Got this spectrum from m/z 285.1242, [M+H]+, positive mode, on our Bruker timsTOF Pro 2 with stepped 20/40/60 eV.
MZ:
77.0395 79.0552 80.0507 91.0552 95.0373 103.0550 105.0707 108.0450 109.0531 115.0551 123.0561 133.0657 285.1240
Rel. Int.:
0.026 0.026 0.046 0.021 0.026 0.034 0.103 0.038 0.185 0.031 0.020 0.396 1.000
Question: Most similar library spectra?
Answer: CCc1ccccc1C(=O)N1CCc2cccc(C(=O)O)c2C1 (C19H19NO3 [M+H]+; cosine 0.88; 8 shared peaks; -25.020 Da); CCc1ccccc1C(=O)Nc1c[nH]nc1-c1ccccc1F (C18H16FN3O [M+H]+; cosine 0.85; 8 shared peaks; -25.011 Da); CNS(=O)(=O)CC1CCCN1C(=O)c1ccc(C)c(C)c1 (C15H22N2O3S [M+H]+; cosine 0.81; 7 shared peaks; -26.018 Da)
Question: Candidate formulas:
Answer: C16H16N2O3 (+2.9 ppm), C8H21ClN6OS (-5.9 ppm), C12H22ClFO4 (-7.5 ppm); 31 CHNOPSFCl formulas within 10 ppm
Question: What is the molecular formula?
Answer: C16H16N2O3
Question: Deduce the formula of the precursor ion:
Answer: C16H17N2O3+
Question: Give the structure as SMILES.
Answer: c1ncc(CNC(=O)C2OCCc3ccccc32)cc1O
